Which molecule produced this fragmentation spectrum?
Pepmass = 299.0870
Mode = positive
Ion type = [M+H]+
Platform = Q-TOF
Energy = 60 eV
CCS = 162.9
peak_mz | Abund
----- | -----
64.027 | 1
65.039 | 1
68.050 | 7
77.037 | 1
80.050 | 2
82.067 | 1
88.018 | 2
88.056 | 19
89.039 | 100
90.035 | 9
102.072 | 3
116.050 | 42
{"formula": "C13H15FN2O3S", "smiles": "Cc1ccc(C#N)cc1S(=O)(=O)N1CC(F)CC1CO"}
